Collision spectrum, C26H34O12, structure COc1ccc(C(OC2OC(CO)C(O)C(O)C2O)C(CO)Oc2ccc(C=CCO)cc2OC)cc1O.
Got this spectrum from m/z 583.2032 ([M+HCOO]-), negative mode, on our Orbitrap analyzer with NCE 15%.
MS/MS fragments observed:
m/z 59.0135 | height 9 | assignment C2H3O2- / m/z 71.0135 | height 7 | assignment C3H3O2- / m/z 89.0241 | height 30 | assignment C3H5O3- / m/z 101.0241 | height 7 | assignment C4H5O3- / m/z 113.0243 | height 9 | assignment C5H5O3- / m/z 119.0348 | height 17 | assignment C4H7O4- / m/z 131.0348 | height 4 | assignment C5H7O4- / m/z 143.0349 | height 11 | assignment C6H7O4- / m/z 149.0454 | height 3 | assignment C5H9O5- / m/z 161.0455 | height 15 | assignment C6H9O5- / m/z 177.0558 | height 3 | assignment C10H9O3- / m/z 179.0560 | height 100 | assignment C6H11O6- / m/z 537.2004 | height 3
